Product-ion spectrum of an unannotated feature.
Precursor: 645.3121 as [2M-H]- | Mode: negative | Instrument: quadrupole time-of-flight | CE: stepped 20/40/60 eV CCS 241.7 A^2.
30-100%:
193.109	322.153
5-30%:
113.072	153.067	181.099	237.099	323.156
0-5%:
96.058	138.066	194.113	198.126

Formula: C14H21N5O4
Smiles: CC(C)NC(=O)N1CCCC1C(=O)Nc1ccn(CC(=O)O)n1
